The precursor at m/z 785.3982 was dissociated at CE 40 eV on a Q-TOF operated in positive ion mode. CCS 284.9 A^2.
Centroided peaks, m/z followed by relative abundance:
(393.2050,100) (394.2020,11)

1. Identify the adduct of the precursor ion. [2M+H]+
2. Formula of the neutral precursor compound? C21H24N6O2
